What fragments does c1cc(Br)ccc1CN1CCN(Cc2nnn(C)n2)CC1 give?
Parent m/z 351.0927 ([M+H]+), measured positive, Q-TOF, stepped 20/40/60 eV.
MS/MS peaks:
big peaks [> 30 %]	168.965 [C7H6Br+]; 267.050 [C12H16BrN2+]; 351.093 [C14H20BrN6+]
mid-size peaks [5–30 %]	90.047 [C7H6+]
small peaks [≤ 5 %]	70.066 [C4H8N+]; 84.069 [C4H8N2+]; 89.039 [C7H5+]; 181.120 [C7H13N6+]; 224.008 [C10H11BrN+]
Collision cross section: 173.4
